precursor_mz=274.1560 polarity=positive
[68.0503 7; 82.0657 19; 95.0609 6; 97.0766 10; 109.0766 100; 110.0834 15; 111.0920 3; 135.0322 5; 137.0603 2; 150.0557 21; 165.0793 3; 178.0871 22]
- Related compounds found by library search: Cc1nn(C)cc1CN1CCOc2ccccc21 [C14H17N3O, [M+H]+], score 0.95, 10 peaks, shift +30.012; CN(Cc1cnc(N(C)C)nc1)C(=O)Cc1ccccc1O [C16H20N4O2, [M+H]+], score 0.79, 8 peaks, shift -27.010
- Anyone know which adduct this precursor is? [M+H]+
- Candidate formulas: C10H22F3N3S (+0.3 ppm), C13H24NO3P (-2.4 ppm), C15H19N3O2 (+3.6 ppm), C9H21F2N3O4 (-4.7 ppm), C10H19F4N3O (+8.4 ppm); 14 CHNOPSFCl formulas within 10 ppm
- Molecular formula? C15H19N3O2
- Which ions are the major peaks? 178.0871 C10H12NO2+, 150.0557 C8H8NO2+, 109.0766 C6H9N2+, 97.0766 C5H9N2+, 95.0609 C5H7N2+
- Inferred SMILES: COc1ccc2c(c1)N(Cc1cn(C)nc1C)CCO2
- Compound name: 4-[(1,3-dimethyl-1H-pyrazol-4-yl)methyl]-6-methoxy-3,4-dihydro-2H-1,4-benzoxazine
- Which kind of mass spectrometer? Bruker timsTOF Pro 2
- Collision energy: 40 eV
- Collision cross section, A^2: 165.7
